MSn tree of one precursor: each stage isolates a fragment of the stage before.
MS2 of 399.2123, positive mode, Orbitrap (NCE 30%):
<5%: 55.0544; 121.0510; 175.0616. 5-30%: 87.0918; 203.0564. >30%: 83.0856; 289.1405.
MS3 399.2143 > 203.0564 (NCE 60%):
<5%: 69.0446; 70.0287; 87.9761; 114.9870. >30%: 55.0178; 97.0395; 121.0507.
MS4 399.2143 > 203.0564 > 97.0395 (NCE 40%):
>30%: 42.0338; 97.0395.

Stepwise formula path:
C20H27N6O3+ -(C11H20N2O)-> C9H7N4O2+ -(C5H2N2O)-> C4H5N2O+
ADDUCT	[M+H]+
FORMULA	C20H26N6O3
SMILES	O=C(CCc1nc(-c2ncccn2)no1)N1CCN(C(=O)C2CCCCC2)CC1
